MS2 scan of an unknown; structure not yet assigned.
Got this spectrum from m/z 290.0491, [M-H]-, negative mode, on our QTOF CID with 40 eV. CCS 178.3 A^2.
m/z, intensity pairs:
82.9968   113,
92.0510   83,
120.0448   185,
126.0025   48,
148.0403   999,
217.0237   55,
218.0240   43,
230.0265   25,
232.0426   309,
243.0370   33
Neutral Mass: 291.0565
Precursor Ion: C14H12NO4S-
Fragments: 232.0426 C12H10NO2S-; 148.0403 C8H6NO2-; 120.0448 C7H6NO-; 92.0510 C6H6N-; 82.9968 C4H3S-
Formula: C14H13NO4S
Rdbe: 9
Groups: carboxylic acid, amide, benzene ring, thiophene
Smiles: Cc1cc(OCC(=O)O)ccc1NC(=O)c1cccs1
Name: 2-[3-methyl-4-(thiophene-2-amido)phenoxy]acetic acid
